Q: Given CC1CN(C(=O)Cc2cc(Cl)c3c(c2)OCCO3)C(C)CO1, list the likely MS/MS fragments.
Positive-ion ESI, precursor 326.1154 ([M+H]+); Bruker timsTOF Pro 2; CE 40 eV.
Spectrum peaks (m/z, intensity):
strong (>30%): 183.021 [C9H8ClO2+]
medium (5-30%): 116.107 [C6H14NO+] 155.026 [C8H8ClO+]
weak (<5%): 91.055 [C7H7+] 98.097 [C6H12N+] 157.005 [C7H6ClO2+] 165.010 [C9H6ClO+]
CCS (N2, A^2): 177.7
